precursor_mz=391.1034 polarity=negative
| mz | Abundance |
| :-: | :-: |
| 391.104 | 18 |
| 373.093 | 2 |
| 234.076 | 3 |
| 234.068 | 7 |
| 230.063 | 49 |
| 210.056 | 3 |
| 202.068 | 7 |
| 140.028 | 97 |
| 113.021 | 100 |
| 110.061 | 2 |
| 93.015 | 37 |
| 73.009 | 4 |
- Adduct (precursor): [M-H]-
- Chemical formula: C20H19ClF2N2O2
- Formula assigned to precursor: C20H18ClF2N2O2-
- Which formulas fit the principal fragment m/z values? 234.076 C13H10F2NO-; 234.068 C13H13ClNO-; 230.063 C13H9FNO2-; 210.056 C13H8NO2-; 113.021 C6H3F2-
- Degree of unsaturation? 11
- Structure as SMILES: Cc1c(Cl)cccc1NC(=O)C1CCN(C(=O)c2ccc(F)cc2F)CC1
- Which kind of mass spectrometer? Bruker timsTOF Pro 2
- Which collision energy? 40 eV
- Collision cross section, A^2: 195.2
